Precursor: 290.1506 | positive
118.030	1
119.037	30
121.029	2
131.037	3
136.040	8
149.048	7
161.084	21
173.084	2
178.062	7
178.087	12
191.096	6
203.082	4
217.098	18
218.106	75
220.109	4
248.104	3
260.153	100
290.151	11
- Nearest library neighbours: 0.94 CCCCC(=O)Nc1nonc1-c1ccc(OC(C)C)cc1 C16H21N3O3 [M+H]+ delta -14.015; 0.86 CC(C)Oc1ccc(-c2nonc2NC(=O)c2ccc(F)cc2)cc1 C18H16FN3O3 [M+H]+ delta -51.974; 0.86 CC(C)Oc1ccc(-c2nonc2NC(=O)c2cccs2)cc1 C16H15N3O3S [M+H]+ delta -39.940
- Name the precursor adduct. [M+H]+
- Neutral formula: C15H19N3O3
- Tentative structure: CC(C)C(=O)Nc1nonc1-c1ccc(OC(C)C)cc1
- Instrument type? Bruker timsTOF Pro 2
- CE: 20 eV
- CCS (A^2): 173.1
